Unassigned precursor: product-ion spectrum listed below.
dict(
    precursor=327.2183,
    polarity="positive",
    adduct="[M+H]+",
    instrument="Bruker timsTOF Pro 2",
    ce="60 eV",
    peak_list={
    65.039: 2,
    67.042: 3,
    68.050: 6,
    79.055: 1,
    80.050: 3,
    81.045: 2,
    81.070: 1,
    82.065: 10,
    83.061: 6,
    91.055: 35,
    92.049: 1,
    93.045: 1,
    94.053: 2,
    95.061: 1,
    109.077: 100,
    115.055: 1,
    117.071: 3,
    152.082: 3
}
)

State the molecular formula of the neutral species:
C19H26N4O
Write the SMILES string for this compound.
Cn1cc(CCNC(=O)NC2(Cc3ccccc3)CCCC2)cn1
Molecule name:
1-(1-benzylcyclopentyl)-3-[2-(1-methyl-1H-pyrazol-4-yl)ethyl]urea
